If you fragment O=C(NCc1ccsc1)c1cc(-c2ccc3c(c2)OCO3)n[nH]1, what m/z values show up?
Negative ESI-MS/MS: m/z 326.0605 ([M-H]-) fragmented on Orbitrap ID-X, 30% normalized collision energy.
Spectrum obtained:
41.9984 131
118.0301 132
138.0022 81
157.0412 81
159.0568 197
186.0675 981
187.0516 999
258.0887 788
297.0582 64
298.0659 157
326.0607 657
